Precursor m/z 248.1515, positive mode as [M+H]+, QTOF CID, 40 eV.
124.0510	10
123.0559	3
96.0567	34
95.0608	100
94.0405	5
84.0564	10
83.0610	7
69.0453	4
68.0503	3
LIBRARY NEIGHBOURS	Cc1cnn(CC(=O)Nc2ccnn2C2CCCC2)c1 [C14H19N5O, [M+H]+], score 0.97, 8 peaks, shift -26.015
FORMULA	C12H17N5O
PRECURSOR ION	C12H18N5O+
FRAGMENTS	124.0510 C5H6N3O+, 96.0567 C4H6N3+, 95.0608 C5H7N2+, 84.0564 C3H6N3+, 83.0610 C4H7N2+
SMILES	c1cc(NC(=O)Cn2cc(C)cn2)n(C(C)C)n1
NAME	2-(4-methyl-1H-pyrazol-1-yl)-N-[1-(propan-2-yl)-1H-pyrazol-5-yl]acetamide
